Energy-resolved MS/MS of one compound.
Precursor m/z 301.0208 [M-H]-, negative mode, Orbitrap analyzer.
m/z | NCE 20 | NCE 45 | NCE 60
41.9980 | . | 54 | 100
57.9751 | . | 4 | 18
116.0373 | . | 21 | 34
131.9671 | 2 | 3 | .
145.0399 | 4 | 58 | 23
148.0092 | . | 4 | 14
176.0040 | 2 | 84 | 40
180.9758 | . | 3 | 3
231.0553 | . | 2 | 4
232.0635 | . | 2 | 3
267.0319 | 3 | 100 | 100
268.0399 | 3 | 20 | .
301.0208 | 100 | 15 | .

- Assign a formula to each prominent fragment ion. 145.0399 C8H5N2O-; 116.0373 C7H4N2-; 41.9980 CNO-
- Predicted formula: C15H11ClN2OS
- Elucidated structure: O=c1nc(SCc2cccc(Cl)c2)[nH]c2ccccc12
